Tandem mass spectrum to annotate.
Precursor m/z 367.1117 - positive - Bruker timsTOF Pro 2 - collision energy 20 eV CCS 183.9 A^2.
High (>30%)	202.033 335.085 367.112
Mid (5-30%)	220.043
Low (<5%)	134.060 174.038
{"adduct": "[M+H]+", "neutral_mass": "366.1038", "formula": "C20H18N2O3S", "smiles": "COC(=O)c1ccccc1N(C)C(=O)c1csc(-c2ccc(C)cc2)n1", "name": "methyl 2-[N-methyl-2-(4-methylphenyl)-1,3-thiazole-4-amido]benzoate"}
